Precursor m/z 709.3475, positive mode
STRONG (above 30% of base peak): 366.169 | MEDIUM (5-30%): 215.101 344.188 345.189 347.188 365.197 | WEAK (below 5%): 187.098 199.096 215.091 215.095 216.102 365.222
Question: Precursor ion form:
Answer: [2M+Na]+
Question: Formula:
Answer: C20H25NO4
Question: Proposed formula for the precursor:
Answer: C40H50N2NaO8+
Question: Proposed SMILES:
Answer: COc1cccc2cc(C(=O)N3CCC4(CCC(O)CC4)CC3)oc12
Question: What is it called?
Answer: 3-(7-methoxy-1-benzofuran-2-carbonyl)-3-azaspiro[5.5]undecan-9-ol
Question: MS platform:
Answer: Bruker timsTOF Pro 2
Question: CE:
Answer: 60 eV
Question: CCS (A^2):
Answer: 280.8
